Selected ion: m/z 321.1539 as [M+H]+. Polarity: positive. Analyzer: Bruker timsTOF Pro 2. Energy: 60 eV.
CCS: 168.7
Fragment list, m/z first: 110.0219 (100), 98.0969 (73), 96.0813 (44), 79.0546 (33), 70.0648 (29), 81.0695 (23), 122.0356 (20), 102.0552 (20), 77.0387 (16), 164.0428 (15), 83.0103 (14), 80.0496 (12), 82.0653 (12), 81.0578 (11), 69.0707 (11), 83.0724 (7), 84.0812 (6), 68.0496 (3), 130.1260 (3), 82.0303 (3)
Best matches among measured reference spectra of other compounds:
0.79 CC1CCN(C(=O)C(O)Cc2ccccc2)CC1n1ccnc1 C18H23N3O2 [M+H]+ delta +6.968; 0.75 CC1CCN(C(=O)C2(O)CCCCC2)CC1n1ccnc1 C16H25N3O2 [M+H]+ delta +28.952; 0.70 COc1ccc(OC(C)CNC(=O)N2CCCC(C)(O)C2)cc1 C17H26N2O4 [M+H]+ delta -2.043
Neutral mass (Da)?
320.1460
Formulas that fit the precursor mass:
C10H20F4N4O3 (-1.7 ppm), C13H19F3N4O2 (+1.9 ppm), C17H27Cl2F (-2.4 ppm), C16H26F2S2 (+6.9 ppm), C12H25N4O2PS (+9.5 ppm); 35 CHNOPSFCl formulas within 10 ppm
So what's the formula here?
C13H19F3N4O2
Q: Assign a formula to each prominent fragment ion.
98.0969 C6H12N+, 96.0813 C6H10N+, 81.0695 C6H9+, 79.0546 C6H7+, 70.0648 C4H8N+
Molecular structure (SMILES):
COCC1CCCN(C(=O)Nc2cnn(CC(F)(F)F)c2)C1
